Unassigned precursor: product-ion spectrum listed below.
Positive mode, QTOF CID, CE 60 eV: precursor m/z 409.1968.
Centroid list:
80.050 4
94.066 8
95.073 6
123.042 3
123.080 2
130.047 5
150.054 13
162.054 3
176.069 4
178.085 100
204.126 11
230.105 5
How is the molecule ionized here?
[M+H]+
Neutral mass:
408.1885
Best-matching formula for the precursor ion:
C19H24F3N6O+
What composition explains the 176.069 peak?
C8H9F3N+
Which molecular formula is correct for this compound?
C19H23F3N6O
Degrees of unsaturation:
10
Write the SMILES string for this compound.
Cc1cc(C)nc(-n2nc(C)cc2NC(=O)CN2CCCC3C2C3C(F)(F)F)n1
